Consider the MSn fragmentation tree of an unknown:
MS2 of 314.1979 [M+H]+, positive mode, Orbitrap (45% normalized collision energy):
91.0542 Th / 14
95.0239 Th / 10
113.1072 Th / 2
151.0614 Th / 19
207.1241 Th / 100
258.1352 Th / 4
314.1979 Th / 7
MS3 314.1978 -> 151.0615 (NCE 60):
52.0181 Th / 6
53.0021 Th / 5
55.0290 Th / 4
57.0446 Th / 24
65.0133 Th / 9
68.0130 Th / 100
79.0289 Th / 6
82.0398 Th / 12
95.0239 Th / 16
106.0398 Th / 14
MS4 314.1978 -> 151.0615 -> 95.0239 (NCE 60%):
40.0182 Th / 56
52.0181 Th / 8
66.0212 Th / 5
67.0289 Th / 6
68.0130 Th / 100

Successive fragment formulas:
C17H24N5O+ -(C11H17N)-> C6H7N4O+ -(C2H4N2)-> C4H3N2O+
Q: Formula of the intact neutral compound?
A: C17H23N5O
Q: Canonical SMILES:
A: CCCCN(C)c1ncc(C(=O)NCc2ccccc2)c(N)n1
Q: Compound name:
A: 4-AMINO-N-BENZYL-2-[BUTYL(METHYL)AMINO]PYRIMIDINE-5-CARBOXAMIDE
